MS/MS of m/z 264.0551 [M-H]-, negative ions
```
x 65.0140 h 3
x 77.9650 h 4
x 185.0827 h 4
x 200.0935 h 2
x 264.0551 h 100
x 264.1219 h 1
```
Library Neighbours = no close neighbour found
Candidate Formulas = C9H15NO6S (+1.4 ppm), C12H12ClN3O2 (+2.2 ppm), C10H11N5O2S (-3.7 ppm), C8H5F2N9 (-4.6 ppm); 14 CHNOPSFCl formulas within 5 ppm
Formula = C10H11N5O2S
Precursor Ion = C10H10N5O2S-
Rdbe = 8
Groups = aniline nitrogen, sulfonamide, benzene ring, pyrimidine
Smiles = Nc1cc(Nc2ccc(S(N)(=O)=O)cc2)ncn1
Name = 4-[(6-AMINO-4-PYRIMIDINYL)AMINO]BENZENESULFONAMIDE
Instrument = Orbitrap ID-X
Collision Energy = NCE 20
